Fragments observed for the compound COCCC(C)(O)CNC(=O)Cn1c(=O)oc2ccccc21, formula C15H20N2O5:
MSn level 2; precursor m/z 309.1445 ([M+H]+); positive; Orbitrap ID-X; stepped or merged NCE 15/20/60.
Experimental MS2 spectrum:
>30%: m/z 84.081 [C5H10N+]; 95.049 [C6H7O+]; 148.039 [C8H6NO2+]; 259.108 [C14H15N2O3+]; 291.134 [C15H19N2O4+]
5-30%: m/z 67.054 [C5H7+]; 77.038 [C6H5+]; 104.049 [C7H6N+]; 105.044; 176.034 [C9H6NO3+]
<5%: m/z 45.033 [C2H5O+]; 53.038 [C4H5+]
